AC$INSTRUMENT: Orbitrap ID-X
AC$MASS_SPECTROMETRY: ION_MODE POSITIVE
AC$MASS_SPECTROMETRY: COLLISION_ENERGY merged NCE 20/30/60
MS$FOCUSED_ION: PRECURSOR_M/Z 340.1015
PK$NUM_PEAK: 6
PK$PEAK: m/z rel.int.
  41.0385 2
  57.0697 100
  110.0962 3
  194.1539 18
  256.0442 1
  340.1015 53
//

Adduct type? [M+H]+. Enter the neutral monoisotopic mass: 339.0946. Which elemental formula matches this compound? C15H22BrN3O. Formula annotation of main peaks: 194.1539 C12H20NO+; 110.0962 C7H12N+; 57.0697 C4H9+. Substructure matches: amide; piperidine; pyrrolidine; pyrazole; aryl bromide. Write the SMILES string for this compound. CC(C)(C)C(=O)N1C2CCC1CC(n1cc(Br)cn1)C2.
